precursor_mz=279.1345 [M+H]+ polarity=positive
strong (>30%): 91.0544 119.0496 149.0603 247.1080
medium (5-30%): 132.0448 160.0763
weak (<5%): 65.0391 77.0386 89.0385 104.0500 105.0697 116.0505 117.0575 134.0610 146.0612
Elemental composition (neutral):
C14H18N2O4
Does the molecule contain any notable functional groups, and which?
amide; methoxy; benzene ring; morpholine
What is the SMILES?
C(N)(=O)C1CN(C(=O)c2ccccc2COC)CCO1
Instrument:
Bruker timsTOF Pro 2
Which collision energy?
20/40/60 eV combined
CCS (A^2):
155.5
